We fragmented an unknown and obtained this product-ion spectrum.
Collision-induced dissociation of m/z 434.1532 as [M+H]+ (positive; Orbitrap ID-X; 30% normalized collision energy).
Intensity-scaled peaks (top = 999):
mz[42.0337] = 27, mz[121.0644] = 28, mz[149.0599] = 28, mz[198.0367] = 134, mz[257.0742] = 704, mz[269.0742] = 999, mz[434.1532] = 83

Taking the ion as [M+H]+, the neutral mass is 434.1532 - 1.0073 = 433.1459 Da.
Elemental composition C24H23N3O3S (-0.2 ppm, RDBE 15), picked from 99 formulas within 5 ppm.
Subformula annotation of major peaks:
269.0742 C15H13N2OS+, loss of C9H11NO2
257.0742 C14H13N2OS+, loss of C10H11NO2
198.0367 C12H8NS+, loss of C12H16N2O3
These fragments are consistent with N-[(6-ETHYL-5-OXO-5,6-DIHYDROPYRIDO[2,3-B][1,5]BENZOTHIAZEPIN-9-YL)METHYL]-2-(3-METHYLPHENOXY)ACETAMIDE, C24H23N3O3S (CCN1C(=O)c2cccnc2Sc2cc(CNC(=O)COc3cccc(C)c3)ccc21).
